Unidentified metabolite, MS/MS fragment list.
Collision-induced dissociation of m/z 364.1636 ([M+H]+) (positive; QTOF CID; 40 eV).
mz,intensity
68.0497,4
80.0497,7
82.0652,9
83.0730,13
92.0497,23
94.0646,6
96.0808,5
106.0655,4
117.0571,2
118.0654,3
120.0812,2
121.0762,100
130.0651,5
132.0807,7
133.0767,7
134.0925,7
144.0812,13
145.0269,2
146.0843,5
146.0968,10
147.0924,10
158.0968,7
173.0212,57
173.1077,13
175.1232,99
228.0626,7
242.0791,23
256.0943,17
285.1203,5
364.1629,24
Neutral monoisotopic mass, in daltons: 363.1558. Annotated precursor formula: C19H21F3N3O+. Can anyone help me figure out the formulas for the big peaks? 256.0943 C13H13F3NO+, 242.0791 C12H11F3NO+, 175.1232 C11H15N2+, 173.1077 C11H13N2+, 173.0212 C8H4F3O+, 144.0812 C10H10N+, 121.0762 C7H9N2+, 92.0497 C6H6N+. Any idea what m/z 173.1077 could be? C11H13N2+. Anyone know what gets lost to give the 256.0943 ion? C6H8N2. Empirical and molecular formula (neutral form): C19H20F3N3O. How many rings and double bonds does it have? 10. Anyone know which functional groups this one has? amide; tertiary amine; benzene ring; pyridine; piperidine; trifluoromethyl. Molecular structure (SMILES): O=C(NC1CCN(Cc2ccccn2)CC1)c1cccc(C(F)(F)F)c1. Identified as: N-{1-[(pyridin-2-yl)methyl]piperidin-4-yl}-3-(trifluoromethyl)benzamide.
